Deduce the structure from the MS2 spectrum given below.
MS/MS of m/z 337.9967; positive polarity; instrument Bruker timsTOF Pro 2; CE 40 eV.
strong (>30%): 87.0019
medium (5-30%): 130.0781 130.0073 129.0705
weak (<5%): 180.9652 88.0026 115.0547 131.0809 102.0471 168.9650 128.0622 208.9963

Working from [M+H]+: M = 337.9967 - 1.0073 = 336.9894 Da.
Elemental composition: C13H12BrN3OS, +2.9 ppm, RDBE 9.
The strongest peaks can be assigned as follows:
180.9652 C8H6Br+, loss of C5H7N3OS
130.0781 C10H10+, loss of C3H3BrN3OS
130.0073 C3H4N3OS+, loss of C10H9Br
129.0705 C10H9+, loss of C3H4BrN3OS
87.0019 C2H3N2S+, loss of C11H10BrNO
Which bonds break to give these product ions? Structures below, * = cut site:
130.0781 *c1cccc(C2(*)CCC2)c1
130.0073 *NC(=O)c1cnns1
129.0705 *c1cccc(C2(*)CCC2)c1
87.0019 *c1cnns1
The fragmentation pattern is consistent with O=C(NC1(c2cccc(Br)c2)CCC1)c1cnns1, formula C13H12BrN3OS.
